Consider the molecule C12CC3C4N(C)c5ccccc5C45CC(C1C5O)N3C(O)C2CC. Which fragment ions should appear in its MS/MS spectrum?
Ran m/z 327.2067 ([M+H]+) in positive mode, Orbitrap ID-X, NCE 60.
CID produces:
m/z	80.049	81.070	110.096	144.081	146.097	157.089	158.097	168.081	170.097	182.097	184.112	194.097	195.105	196.112	208.112	210.128	212.107	220.112	239.155	327.207
rel_int	0.18	0.10	0.11	0.89	0.15	0.18	1.00	0.10	0.23	0.35	0.23	0.27	0.11	0.11	0.12	0.32	0.14	0.17	0.39	0.43
